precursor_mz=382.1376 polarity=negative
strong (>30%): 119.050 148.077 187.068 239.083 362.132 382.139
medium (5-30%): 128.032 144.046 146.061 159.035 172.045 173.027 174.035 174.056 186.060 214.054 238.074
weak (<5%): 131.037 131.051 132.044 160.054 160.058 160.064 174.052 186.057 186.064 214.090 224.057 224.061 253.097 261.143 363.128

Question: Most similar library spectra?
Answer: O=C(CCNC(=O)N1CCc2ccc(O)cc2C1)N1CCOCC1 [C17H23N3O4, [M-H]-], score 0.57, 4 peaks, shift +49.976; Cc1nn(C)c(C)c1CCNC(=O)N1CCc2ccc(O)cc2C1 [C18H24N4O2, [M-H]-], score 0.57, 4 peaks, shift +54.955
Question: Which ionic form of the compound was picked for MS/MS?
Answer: [M-H]-
Question: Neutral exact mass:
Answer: 383.1445
Question: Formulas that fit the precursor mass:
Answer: C21H19F2N3O2 (+0.9 ppm), C18H26ClN3O2S (+3.8 ppm), C19H27ClNO3P (+8.3 ppm); 101 CHNOPSFCl formulas within 10 ppm
Question: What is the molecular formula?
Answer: C21H19F2N3O2
Question: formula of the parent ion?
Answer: C21H18F2N3O2-
Question: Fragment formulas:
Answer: 362.132 C21H17FN3O2-; 239.083 C14H11N2O2-; 238.074 C14H10N2O2-; 214.054 C12H7FN2O-; 172.045 C10H5FN2-; 148.077 C9H10NO-; 146.061 C9H8NO-; 119.050 C8H7O-
Question: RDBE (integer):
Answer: 13
Question: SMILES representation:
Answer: Cc1nn(-c2ccc(F)cc2F)c(C)c1C(=O)N1CCc2ccc(O)cc2C1
Question: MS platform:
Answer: Bruker timsTOF Pro 2
Question: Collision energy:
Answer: 40 eV
Question: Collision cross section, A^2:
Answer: 183.9
